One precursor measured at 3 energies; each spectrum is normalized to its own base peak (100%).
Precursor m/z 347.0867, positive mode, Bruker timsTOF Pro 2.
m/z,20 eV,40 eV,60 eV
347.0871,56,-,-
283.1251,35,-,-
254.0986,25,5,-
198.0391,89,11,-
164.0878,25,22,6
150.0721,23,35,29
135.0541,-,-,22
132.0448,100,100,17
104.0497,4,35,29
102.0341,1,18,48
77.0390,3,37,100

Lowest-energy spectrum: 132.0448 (C8H6NO+) on top. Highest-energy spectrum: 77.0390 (C6H5+) on top.
Anyone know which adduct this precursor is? [M+H]+. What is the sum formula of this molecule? C17H15FN2O3S. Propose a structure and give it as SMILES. O=S(=O)(Cc1noc2ccccc12)N1CCc2cc(F)ccc2C1. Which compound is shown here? 2-[(1,2-benzoxazol-3-yl)methanesulfonyl]-6-fluoro-1,2,3,4-tetrahydroisoquinoline.
